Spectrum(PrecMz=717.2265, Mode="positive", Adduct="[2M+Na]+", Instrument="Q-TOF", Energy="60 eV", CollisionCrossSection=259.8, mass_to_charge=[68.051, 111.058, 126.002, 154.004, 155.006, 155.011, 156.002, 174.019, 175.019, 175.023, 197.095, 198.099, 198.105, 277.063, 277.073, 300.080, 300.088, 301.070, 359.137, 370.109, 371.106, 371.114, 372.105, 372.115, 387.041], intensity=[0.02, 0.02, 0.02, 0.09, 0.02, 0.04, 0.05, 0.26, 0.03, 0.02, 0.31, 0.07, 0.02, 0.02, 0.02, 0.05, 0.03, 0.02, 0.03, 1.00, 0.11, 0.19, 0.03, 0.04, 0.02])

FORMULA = C18H21NO4S
SMILES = CCS(=O)(=O)CC(=O)NC(C)c1ccc(Oc2ccccc2)cc1
